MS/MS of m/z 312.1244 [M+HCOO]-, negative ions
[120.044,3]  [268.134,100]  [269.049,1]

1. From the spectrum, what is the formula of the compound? C14H18FNO3
2. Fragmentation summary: 268.134 C14H19FNO3-
3. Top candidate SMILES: C(COc1ccc(F)cc1)CN1CCCC1C(=O)O
4. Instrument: Bruker timsTOF Pro 2
5. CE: 20 eV
6. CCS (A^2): 267.4
